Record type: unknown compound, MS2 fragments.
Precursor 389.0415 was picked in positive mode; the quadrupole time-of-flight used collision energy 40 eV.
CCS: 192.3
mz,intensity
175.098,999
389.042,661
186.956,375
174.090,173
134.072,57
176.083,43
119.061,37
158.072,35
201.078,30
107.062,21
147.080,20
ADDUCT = [M+H]+
FRAGMENTS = 201.078 C10H9N4O+, 186.956 C7H5BrF+, 158.072 C9H8N3+
FORMULA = C17H14BrFN4O
GROUPS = amide; benzene ring; aryl fluoride; aryl bromide
SMILES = Cc1nc(-c2cccc(NC(=O)Cc3cc(Br)ccc3F)c2)n[nH]1
